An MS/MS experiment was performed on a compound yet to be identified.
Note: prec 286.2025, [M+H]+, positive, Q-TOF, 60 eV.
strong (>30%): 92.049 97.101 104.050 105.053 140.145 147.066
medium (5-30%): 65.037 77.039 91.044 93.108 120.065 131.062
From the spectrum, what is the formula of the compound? C16H23N5. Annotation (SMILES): c1cccc(-n2nnnc2CN(C)C2CCCCCC2)c1.
